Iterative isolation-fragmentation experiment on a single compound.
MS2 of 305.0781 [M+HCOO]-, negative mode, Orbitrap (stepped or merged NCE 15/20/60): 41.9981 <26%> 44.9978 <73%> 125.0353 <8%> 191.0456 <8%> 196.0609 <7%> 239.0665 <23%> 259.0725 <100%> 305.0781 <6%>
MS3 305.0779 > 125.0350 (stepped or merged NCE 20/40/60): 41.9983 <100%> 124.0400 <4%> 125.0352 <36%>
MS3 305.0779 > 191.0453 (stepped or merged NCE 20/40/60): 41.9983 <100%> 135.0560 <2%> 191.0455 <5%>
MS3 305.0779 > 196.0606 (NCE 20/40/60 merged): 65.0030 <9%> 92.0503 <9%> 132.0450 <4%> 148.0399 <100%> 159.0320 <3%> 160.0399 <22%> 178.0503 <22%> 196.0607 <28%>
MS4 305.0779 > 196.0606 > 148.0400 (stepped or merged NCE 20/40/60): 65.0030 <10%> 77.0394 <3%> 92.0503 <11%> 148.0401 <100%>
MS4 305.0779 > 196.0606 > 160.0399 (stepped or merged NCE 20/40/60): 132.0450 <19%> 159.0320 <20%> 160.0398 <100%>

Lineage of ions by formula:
C11H14FN2O7- -(C6H9FO5)-> C5H5N2O2-
C11H14FN2O7- -(C2H7FO4)-> C9H7N2O3-
C11H14FN2O7- -(C2H4FNO3)-> C9H10NO4- -(CH4O2)-> C8H6NO2-
C11H14FN2O7- -(C2H4FNO3)-> C9H10NO4- -(H4O2)-> C9H6NO2-
- Write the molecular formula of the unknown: C10H13FN2O5
- Which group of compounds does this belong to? Pyrimidine nucleosides / Pyrimidine 2-deoxyribonucleosides
- Connectivity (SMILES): C1(CO)OC(n2cc(C)c(=O)[nH]c2=O)C(F)C1O
- Name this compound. Clevudine
